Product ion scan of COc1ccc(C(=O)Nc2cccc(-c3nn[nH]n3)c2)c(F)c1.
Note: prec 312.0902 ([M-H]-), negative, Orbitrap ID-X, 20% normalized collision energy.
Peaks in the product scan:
312.0894	51
284.0832	100
255.0569	3
236.0710	24
224.0710	4
221.0476	46
207.0683	3
111.0249	10
